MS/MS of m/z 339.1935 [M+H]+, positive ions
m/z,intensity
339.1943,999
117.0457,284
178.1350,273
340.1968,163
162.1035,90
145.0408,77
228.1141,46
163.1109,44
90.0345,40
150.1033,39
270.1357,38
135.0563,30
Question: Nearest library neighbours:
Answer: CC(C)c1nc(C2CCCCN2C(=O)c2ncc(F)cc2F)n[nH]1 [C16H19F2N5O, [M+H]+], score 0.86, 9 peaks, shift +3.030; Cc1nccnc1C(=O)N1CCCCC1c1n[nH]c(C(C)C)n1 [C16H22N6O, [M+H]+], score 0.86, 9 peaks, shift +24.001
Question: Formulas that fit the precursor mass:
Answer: C15H31FN2OS2 (+0.1 ppm), C18H22N6O (+2.1 ppm), C12H27ClN6O3 (+8.6 ppm); 35 CHNOPSFCl formulas within 10 ppm
Question: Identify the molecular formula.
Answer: C18H22N6O
Question: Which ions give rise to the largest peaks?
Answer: 228.1141 C13H14N3O+; 178.1350 C10H16N3+; 162.1035 C9H12N3+; 145.0408 C8H5N2O+; 117.0457 C7H5N2+
Question: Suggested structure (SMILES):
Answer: C1CCCC(c2n[nH]c(C(C)C)n2)N1C(=O)c1ccc(C#N)c(C)n1
Question: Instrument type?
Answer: Bruker timsTOF Pro 2
Question: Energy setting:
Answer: 20/40/60 eV combined
Question: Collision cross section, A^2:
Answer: 186.8
